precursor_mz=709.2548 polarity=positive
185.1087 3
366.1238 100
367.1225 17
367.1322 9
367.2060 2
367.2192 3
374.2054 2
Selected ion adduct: [2M+Na]+. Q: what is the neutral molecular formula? C18H18FN3O3. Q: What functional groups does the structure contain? amide; phenol; benzene ring; pyridine; piperidine; aryl fluoride. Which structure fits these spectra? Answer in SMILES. O=C(Nc1ccccn1)C1CCCN(C(=O)c2ccc(O)c(F)c2)C1. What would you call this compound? 1-(3-fluoro-4-hydroxybenzoyl)-N-(pyridin-2-yl)piperidine-3-carboxamide. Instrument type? Bruker timsTOF Pro 2. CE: 40 eV. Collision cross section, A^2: 254.9.
